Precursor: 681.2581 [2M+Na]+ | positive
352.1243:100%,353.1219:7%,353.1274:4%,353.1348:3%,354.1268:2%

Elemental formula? C15H18F3N3O2
MS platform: Bruker timsTOF Pro 2
CE: 20 eV
Collision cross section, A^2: 234.1
